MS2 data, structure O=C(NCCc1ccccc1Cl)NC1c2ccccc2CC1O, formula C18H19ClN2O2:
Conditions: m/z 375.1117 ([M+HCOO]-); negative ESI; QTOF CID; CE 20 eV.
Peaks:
mass_to_charge = np.array([130.066, 148.076, 173.070, 191.083, 311.096, 329.106, 375.111])
intensity = np.array([589, 54, 92, 397, 999, 693, 50])
assignment = ["C9H8N-", "C9H10NO-", "C10H9N2O-", "C10H11N2O2-", "C18H16ClN2O-", "C18H18ClN2O2-", ""]
